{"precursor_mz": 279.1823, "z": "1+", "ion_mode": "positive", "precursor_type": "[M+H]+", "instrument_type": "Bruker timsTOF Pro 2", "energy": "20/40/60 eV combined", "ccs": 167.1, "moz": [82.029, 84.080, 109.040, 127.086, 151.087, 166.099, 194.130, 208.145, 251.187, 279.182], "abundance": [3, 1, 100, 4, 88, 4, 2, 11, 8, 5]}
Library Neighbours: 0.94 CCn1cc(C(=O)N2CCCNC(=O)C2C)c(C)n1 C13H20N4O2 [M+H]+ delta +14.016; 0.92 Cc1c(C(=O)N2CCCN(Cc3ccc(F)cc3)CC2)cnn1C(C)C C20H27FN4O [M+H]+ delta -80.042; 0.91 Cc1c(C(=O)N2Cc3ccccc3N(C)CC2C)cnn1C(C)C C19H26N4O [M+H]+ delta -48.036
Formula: C14H22N4O2
Fragments: 251.187 C13H23N4O+, 208.145 C11H18N3O+, 166.099 C8H12N3O+, 151.087 C8H11N2O+, 109.040 C5H5N2O+
Neutral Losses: CO (carbon monoxide) to 251.187
Smiles: Cc1c(C(=O)N2CCCNC(=O)C2C)cnn1C(C)C
